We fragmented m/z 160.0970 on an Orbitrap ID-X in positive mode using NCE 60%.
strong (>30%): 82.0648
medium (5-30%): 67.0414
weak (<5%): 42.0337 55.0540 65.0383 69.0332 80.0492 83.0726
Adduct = [M+H]+
Neutral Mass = 159.0895
Fragments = 82.0648 C5H8N+; 80.0492 C5H6N+; 67.0414 C4H5N+; 55.0540 C4H7+
Formula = C7H13NO3
Groups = carboxylic acid, methoxy, tertiary amine, pyrrolidine
Name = (2S,4S)-4-Methoxy-1-methylpyrrolidine-2-carboxylic acid
Smiles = COC1CC(C(=O)O)N(C)C1
Reported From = Petiveria alliacea
